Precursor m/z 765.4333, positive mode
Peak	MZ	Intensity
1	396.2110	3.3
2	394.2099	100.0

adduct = [2M+Na]+
formula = C21H29N3O3
rdbe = 9
instrument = Bruker timsTOF Pro 2
collision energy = 20 eV
ccs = 280.9
